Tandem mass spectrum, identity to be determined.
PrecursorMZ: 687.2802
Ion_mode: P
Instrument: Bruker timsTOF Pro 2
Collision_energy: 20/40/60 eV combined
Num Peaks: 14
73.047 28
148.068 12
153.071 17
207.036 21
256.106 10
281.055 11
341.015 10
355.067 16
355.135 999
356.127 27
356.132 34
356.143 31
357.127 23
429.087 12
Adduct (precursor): [2M+Na]+
What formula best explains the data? C14H19F3N4O2
Moieties: amide, piperidine, trifluoromethyl
Putative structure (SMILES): O=C(COCC(F)(F)F)N1CCCC(c2nnc3n2CCC3)C1
